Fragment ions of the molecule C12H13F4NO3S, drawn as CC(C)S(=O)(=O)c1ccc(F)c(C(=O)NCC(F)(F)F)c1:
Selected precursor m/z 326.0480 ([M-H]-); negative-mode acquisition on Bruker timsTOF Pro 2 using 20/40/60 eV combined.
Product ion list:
76.0004 31
94.0228 160
103.9954 166
107.0172 130
110.0174 89
124.0016 208
157.9843 239
181.0330 26
201.0392 999
326.0483 291
Ion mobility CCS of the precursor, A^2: 167.1
